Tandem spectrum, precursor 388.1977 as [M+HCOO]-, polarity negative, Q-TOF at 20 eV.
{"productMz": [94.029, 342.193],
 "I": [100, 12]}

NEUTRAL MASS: 343.2008
CANDIDATE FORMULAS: C13H26ClN9 (-1.4 ppm), C14H30FNO7 (-3.3 ppm), C18H25N5O2 (-3.9 ppm), C16H30N3O3P (-8.7 ppm); 27 CHNOPSFCl formulas within 10 ppm
FORMULA: C18H25N5O2
GROUPS: amide, tertiary amine, pyridine, pyrrolidine, imidazole
SMILES: CN1CC(NC(=O)CCCOc2cccnc2)C(c2cncn2C)C1
